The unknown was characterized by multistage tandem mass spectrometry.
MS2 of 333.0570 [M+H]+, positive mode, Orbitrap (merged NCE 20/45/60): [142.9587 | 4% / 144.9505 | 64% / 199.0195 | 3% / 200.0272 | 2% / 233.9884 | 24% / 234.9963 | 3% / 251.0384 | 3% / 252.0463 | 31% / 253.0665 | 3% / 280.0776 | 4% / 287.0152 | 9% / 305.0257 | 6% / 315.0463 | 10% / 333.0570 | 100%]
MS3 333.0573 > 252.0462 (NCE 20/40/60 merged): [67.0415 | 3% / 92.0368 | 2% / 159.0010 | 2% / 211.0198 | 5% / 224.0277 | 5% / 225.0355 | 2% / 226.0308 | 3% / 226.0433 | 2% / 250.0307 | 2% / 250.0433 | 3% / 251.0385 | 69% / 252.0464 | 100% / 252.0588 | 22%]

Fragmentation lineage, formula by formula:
C15H14ClN4OS+ -(C2H6ClO)-> C13H8N4S+
1. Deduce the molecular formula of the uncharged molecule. C15H13ClN4OS
2. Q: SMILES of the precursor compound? c12nnc(C3CCC3)n1cccc2NC(=O)c1ccc(Cl)s1
3. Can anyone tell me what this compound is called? 5-CHLORO-N-{3-CYCLOBUTYL-[1,2,4]TRIAZOLO[4,3-A]PYRIDIN-8-YL}THIOPHENE-2-CARBOXAMIDE
